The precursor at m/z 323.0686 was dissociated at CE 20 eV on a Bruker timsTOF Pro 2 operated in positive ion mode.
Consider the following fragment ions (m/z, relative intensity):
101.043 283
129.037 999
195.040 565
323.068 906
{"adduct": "[M+H]+", "formula": "C15H15FN2OS2", "smiles": "O=C(Nc1nc(-c2ccc(F)cc2)cs1)C1CCSCC1"}
